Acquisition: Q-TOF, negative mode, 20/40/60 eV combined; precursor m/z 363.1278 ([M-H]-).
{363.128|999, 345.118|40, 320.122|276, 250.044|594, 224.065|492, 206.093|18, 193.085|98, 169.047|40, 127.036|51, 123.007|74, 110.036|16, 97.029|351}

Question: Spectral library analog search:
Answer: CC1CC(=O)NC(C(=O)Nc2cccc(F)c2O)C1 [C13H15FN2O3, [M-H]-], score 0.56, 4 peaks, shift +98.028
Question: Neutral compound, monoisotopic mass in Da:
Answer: 364.1347
Question: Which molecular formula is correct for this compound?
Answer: C17H18F2N4O3
Question: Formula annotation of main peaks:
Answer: 320.122 C16H16F2N3O2-, 250.044 C11H6F2N3O2-, 224.065 C10H8F2N3O-
Question: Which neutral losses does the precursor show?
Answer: CHNO (isocyanic acid) to 320.122
Question: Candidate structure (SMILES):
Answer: c1(F)cc(CNC(=O)Cc2noc(C3(CC)CCNC3=O)n2)ccc1F
